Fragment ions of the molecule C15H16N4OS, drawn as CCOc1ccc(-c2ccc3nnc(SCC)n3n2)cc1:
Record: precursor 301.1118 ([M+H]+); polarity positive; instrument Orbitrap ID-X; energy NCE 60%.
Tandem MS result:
High [> 30 %]: 65.038 [C5H5+] / 131.049 / 171.055 / 185.058 / 186.066 / 199.086 / 211.061 [C11H7N4O+] / 213.077 [C11H9N4O+] / 214.097 / 243.033 [C11H7N4OS+]
Mid [5–30 %]: 91.054 [C7H7+] / 108.044 / 109.052 / 196.050 [C11H6N3O+] / 212.069 [C11H8N4O+] / 245.049 [C11H9N4OS+]
